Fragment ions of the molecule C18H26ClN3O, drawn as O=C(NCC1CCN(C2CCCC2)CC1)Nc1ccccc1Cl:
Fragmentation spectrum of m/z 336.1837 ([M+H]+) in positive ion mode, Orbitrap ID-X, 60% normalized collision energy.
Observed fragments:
INTENSE [30-100%]:
98.0965 [C6H12N+]; 141.1024 [C7H13N2O+]
MODERATE [5-30%]:
69.0698 [C5H9+]; 128.0263 [C6H7ClN+]; 166.1594 [C11H20N+]
FAINT [0-5%]:
81.0699 [C6H9+]; 96.0808 [C6H10N+]; 209.1654 [C12H21N2O+]
